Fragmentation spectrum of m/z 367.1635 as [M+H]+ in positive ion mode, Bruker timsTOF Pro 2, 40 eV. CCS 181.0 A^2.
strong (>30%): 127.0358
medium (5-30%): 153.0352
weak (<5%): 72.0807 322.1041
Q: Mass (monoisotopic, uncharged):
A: 366.1555
Q: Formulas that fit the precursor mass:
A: C19H21F3N2O2 (+1.9 ppm), C15H27ClF4O3 (-6.2 ppm), C16H25F3N2O2S (-7.3 ppm); 85 CHNOPSFCl formulas within 10 ppm
Q: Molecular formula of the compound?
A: C19H21F3N2O2
Q: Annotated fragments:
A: 322.1041 C17H15F3NO2+; 153.0352 C8H6FO2+; 127.0358 C7H5F2+
Q: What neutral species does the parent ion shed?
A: C2H7N (dimethylamine or ethylamine) to 322.1041
Q: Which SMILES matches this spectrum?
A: N(C)(C)CCN(Cc1ccc(F)cc1F)C(=O)c1cc(F)ccc1OC
Q: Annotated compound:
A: N-[(2,4-difluorophenyl)methyl]-N-[2-(dimethylamino)ethyl]-5-fluoro-2-methoxybenzamide
